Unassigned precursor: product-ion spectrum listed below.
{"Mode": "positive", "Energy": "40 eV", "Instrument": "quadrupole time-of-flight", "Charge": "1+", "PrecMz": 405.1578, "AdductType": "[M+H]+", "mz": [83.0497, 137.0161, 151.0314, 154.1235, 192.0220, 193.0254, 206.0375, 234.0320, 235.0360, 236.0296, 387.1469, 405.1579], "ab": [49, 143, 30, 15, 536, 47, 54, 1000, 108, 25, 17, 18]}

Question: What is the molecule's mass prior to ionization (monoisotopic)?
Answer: 404.1503
Question: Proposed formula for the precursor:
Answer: C21H26ClN2O4+
Question: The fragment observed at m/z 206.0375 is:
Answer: C11H9ClNO+
Question: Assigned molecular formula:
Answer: C21H25ClN2O4
Question: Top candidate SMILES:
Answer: CC1(C)CN(C(=O)CCc2ncc(-c3ccccc3Cl)o2)CC2(CCOC2)O1
